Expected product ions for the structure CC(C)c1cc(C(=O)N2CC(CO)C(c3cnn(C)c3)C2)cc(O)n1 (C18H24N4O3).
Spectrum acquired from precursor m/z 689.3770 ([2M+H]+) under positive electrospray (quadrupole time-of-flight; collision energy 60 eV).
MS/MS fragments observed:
    95.0619;3
    135.0919;3
    136.0758;2
    147.0918;10
    153.1017;5
    164.0712;26
    263.1389;3
    345.1934;100
CCS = 269.0
